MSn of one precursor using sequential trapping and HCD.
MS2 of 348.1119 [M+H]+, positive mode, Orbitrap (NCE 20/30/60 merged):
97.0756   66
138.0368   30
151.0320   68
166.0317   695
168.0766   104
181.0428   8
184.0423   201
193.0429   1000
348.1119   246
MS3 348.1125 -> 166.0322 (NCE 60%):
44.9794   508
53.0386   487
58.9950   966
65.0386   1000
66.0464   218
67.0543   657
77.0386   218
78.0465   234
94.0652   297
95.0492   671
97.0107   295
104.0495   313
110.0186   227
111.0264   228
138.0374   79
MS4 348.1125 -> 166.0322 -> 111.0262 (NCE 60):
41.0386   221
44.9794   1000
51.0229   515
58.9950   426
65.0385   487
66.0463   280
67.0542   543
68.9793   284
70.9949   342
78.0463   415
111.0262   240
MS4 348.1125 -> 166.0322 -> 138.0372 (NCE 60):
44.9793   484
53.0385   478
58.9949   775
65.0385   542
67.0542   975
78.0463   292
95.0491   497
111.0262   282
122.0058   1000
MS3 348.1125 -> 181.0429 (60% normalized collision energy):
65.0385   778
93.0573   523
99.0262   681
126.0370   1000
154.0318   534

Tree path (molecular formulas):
C15H18N5O3S+ -(C7H9N3O2)-> C8H9N2OS+
Formula	C15H17N5O3S
Smiles	N1C(=O)C2CN(Cc3nc4sc(C)c(C)c4c(=O)[nH]3)CCN2C1=O
